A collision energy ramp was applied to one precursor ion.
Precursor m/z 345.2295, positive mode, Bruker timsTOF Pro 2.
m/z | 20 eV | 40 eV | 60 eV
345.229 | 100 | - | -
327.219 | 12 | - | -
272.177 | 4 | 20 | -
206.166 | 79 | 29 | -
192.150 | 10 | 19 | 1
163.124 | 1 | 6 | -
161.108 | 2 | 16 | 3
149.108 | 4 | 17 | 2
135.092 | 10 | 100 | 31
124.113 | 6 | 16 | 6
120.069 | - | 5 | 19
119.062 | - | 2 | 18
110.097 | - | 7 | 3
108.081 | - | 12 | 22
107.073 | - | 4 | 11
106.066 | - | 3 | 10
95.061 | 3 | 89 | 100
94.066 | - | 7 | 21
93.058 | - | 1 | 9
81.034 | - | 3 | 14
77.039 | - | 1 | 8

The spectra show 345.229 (C19H29N4O2+) as the strongest signal at low energy, with 95.061 (C5H7N2+) taking its place at high energy.
ADDUCT	[M+H]+
FORMULA	C19H28N4O2
SMILES	C1(c2cnn(C)c2)C(CN(C)C(=O)Cc2ccoc2)CCCN1CC
